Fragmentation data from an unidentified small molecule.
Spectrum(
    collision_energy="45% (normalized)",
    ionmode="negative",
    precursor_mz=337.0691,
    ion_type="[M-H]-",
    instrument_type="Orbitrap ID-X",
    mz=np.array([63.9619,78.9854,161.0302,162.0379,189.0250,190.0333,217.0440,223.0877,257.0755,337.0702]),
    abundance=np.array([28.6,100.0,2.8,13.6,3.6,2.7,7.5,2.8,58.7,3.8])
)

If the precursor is [M-H]-, then M = 337.0691 + 1.0073 = 338.0764 Da.
56 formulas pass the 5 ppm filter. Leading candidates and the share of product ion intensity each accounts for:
C7H20ClFN6O2S2 +0.6 ppm, 97%
C9H17F3N2O6S +1.3 ppm, 91%
C15H18N2O3S2 +1.5 ppm, 100%
C12H19FN2O4S2 -1.9 ppm, 94%
C10H13F3N6O2S -2.7 ppm, 100%
Result: C15H18N2O3S2 (+1.5 ppm, RDBE 8). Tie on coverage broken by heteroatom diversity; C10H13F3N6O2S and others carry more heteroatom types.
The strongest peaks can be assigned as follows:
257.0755 C14H13N2OS-, loss of CH4O2S
217.0440 C11H9N2OS-, loss of C4H8O2S
162.0379 C9H8NS-, loss of C6H9NO3S
78.9854 CH3O2S-, loss of C14H14N2OS
63.9619 O2S-, loss of C15H17N2OS
Fragment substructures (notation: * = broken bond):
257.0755 *C1CCN(C(=O)c2c[nH]cc2-c2ccc(C)s2)C1
162.0379 *c1c[nH]cc1-c1ccc(C)s1
78.9854 *S(C)(=O)=O
With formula C15H18N2O3S2, the structure that explains the spectrum is Cc1ccc(-c2c[nH]cc2C(=O)N2CCC(S(C)(=O)=O)C2)s1.
